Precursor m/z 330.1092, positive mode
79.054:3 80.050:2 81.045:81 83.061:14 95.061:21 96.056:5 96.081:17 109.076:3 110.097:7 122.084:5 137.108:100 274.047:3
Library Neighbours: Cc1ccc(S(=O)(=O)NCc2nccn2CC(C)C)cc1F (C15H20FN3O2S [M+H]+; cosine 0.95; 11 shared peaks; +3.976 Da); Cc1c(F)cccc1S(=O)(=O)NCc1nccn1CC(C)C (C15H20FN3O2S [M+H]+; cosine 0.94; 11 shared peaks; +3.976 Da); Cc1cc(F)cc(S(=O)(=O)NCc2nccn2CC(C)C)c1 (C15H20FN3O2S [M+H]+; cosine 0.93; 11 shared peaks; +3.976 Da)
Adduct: [M+H]+
Formula: C14H17F2N3O2S
Smiles: CC(C)Cn1ccnc1CNS(=O)(=O)c1cc(F)cc(F)c1
Name: 3,5-difluoro-N-{[1-(2-methylpropyl)-1H-imidazol-2-yl]methyl}benzene-1-sulfonamide
Instrument: Bruker timsTOF Pro 2
Collision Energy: 40 eV
Ccs: 173.4
